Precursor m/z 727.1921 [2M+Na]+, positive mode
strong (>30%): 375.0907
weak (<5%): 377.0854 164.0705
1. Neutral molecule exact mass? 352.1005
2. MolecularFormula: C15H17FN4O3S
3. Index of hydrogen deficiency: 9
4. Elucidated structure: O=C(CS(=O)(=O)c1nnc(-c2ccccc2F)[nH]1)N1CCCCC1
5. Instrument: Bruker timsTOF Pro 2
6. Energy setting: 60 eV
7. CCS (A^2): 257.1
